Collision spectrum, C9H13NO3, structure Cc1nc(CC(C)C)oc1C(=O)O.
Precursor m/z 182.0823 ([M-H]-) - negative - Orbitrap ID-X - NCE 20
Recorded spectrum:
138.0921 / 1.00; 55.0185 / 0.09; 97.0655 / 0.09; 182.0819 / 0.08
